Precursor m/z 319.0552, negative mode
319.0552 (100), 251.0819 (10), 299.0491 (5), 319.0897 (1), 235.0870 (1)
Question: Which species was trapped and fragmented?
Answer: [M-H]-
Question: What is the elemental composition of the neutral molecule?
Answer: C15H13FN2O3S
Question: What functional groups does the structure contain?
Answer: lactam; aniline nitrogen; sulfonamide; benzene ring; aryl fluoride
Question: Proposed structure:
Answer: O=C1CCc2cc(S(=O)(=O)Nc3ccccc3)c(F)cc2N1
Question: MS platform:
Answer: Orbitrap ID-X
Question: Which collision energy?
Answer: NCE 20
